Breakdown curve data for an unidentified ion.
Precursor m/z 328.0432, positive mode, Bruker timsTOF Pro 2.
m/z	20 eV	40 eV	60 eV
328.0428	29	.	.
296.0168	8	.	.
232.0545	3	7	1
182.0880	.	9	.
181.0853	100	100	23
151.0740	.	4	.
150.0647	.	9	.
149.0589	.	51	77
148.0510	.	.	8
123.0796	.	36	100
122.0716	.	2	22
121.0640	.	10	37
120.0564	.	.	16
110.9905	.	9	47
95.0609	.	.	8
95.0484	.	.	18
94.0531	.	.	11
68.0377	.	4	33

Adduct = [M+H]+
Fragments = 122.0716 C6H8N3+, 120.0564 C6H6N3+, 94.0531 C5H6N2+
Formula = C12H13N3O4S2
Smiles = c1(S(=O)(=O)Nc2nc3n(c2C(=O)OC)CCC3)cccs1
